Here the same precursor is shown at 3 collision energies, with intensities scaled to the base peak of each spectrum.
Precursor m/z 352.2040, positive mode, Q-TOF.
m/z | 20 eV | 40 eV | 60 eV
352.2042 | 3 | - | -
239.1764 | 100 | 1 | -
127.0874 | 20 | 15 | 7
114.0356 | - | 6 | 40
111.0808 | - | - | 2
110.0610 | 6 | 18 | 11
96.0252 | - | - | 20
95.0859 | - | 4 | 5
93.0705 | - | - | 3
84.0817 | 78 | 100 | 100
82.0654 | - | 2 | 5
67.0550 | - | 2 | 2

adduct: [M+H]+
fragments: 127.0874 C6H11N2O+, 114.0356 C5H5FNO+, 96.0252 C5H3FN+, 84.0817 C5H10N+
formula: C18H26FN3O3
name: N-(2-ethyloxan-4-yl)-4-[(3-fluoropyridin-2-yl)oxy]piperidine-1-carboxamide
smiles: CCC1CC(NC(=O)N2CCC(Oc3ncccc3F)CC2)CCO1
